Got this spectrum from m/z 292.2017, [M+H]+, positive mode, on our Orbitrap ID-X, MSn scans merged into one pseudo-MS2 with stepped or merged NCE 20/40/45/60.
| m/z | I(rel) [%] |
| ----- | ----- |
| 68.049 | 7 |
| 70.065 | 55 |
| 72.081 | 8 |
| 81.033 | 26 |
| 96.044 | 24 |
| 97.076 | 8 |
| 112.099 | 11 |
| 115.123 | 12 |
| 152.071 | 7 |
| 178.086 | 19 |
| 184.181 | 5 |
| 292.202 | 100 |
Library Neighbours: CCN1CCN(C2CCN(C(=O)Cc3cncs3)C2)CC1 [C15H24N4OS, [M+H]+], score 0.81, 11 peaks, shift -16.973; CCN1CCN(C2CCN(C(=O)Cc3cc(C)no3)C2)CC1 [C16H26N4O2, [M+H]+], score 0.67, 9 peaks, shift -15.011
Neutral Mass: 291.1947
Candidate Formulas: C16H25N3O2 (-0.9 ppm), C9H25N9S (-3.2 ppm), C9H22FN9O (+4.4 ppm), C13H26FN3O3 (-4.8 ppm); 5 CHNOPSFCl formulas within 5 ppm
Formula: C16H25N3O2
Precursor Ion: C16H26N3O2+
Fragments: 178.086 C10H12NO2+, 115.123 C6H15N2+, 112.099 C6H12N2+, 97.076 C5H9N2+, 96.044 C5H6NO+, 81.033 C5H5O+, 72.081 C4H10N+, 70.065 C4H8N+
Diagnostic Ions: 70.065 = pyrrolinium (proline/pyrrolidine immonium)
Groups: amide; tertiary amine; piperazine; pyrrolidine; furan
Smiles: CCN1CCN(C2CCN(C(=O)Cc3ccco3)C2)CC1
